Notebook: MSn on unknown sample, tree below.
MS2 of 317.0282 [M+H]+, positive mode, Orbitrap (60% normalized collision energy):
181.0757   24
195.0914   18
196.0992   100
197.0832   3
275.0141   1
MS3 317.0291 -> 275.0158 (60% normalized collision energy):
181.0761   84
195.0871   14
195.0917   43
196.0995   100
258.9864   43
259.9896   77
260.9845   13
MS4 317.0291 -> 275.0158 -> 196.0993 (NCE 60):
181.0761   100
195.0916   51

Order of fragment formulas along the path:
C15H14BrN2O+ -(C2H2O)-> C13H12BrN2+ -(Br)-> C13H12N2+
- Formula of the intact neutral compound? C15H13BrN2O
- SMILES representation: c1(Br)ccc2c(c1)c1cc(NC(C)=O)ccc1n2C
